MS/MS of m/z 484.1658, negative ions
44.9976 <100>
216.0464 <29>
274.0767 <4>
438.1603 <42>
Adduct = [M+HCOO]-
Candidate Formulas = C22H25N5O3S (-0.5 ppm), C18H31Cl2F4NO2 (+1.8 ppm), C21H30Cl2F3NO (+4.4 ppm); 90 CHNOPSFCl formulas within 5 ppm
Formula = C22H25N5O3S
Smiles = COc1ccc(CCNC(=O)CSc2nnc3n2CCN3c2ccccc2)cc1OC
Instrument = Orbitrap ID-X
Collision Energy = NCE 20%
